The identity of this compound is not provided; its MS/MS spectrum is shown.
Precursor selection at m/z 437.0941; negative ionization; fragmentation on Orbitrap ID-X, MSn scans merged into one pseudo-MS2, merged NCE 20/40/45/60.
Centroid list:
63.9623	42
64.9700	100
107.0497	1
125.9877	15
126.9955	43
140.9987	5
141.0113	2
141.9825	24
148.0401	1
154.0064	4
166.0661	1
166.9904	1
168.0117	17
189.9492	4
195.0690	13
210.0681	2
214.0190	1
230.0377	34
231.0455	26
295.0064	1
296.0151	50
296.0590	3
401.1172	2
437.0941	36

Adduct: [M-H]-
Formula: C20H23ClN2O5S
Groups: amide, sulfonamide, benzene ring, aryl chloride
Smiles: O=C(COc1ccc(S(=O)(=O)NCc2ccccc2)cc1Cl)NCC1CCCO1
